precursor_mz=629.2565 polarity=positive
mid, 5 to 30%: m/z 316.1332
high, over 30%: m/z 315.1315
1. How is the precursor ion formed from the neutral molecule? [2M+H]+
2. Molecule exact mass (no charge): 314.1242
3. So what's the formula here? C15H17F3N2O2
4. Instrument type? Bruker timsTOF Pro 2
5. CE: 20 eV
6. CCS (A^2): 241.4
